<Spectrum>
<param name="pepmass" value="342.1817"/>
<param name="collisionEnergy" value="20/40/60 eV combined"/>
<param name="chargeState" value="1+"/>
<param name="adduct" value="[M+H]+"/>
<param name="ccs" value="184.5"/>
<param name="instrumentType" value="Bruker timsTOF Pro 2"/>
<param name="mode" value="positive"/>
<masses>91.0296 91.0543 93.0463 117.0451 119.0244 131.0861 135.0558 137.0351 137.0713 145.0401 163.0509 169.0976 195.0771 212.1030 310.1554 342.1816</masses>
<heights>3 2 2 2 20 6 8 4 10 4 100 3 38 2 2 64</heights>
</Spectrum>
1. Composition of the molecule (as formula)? C19H23N3O3
2. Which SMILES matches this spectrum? COCCn1cc(NC(=O)NC2(C)Cc3ccccc3C2)ccc1=O
